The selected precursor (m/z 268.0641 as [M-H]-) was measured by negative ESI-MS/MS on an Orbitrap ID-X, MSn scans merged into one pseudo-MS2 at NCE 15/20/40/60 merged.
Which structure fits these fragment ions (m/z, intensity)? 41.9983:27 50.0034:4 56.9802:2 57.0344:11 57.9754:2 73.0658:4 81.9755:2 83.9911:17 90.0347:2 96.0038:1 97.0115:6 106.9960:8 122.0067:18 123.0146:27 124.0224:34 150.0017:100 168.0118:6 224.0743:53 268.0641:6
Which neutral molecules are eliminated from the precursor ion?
CO2 (carbon dioxide) to 224.0743
Molecular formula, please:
C12H15NO4S
Propose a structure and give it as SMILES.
CC(C)(C)OC(=O)N1CCc2sc(C(=O)O)cc21
